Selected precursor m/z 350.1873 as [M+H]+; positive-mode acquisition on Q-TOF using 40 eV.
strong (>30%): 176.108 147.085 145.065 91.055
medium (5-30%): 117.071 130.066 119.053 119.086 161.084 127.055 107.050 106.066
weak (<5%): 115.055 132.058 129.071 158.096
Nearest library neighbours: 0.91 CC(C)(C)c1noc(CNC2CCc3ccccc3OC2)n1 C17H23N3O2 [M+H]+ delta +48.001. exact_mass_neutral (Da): 349.1790. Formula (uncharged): C21H23N3O2. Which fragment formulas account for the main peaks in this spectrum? 176.108 C11H14NO+, 161.084 C10H11NO+, 145.065 C10H9O+, 130.066 C9H8N+, 127.055 C10H7+, 119.086 C9H11+, 117.071 C9H9+, 91.055 C7H7+. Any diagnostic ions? 91.055 = benzyl/tropylium. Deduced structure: c1ccc(CCc2noc(CNC3CCc4ccccc4OC3)n2)cc1.
